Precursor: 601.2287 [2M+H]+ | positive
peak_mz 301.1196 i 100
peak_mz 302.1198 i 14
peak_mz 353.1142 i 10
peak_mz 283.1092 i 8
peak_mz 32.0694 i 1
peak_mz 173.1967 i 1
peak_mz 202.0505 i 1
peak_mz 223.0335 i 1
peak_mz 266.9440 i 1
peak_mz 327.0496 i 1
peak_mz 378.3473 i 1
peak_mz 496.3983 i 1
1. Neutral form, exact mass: 300.1110
2. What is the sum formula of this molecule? C16H16N2O4
3. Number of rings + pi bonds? 10
4. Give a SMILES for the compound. Cc1nc2cc(NC(=O)C3CC=CCC3C(=O)O)ccc2o1
5. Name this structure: 6-[(2-methyl-1,3-benzoxazol-5-yl)carbamoyl]cyclohex-3-ene-1-carboxylic acid
6. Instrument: Bruker timsTOF Pro 2
7. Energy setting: 20 eV
8. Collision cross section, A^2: 227.6
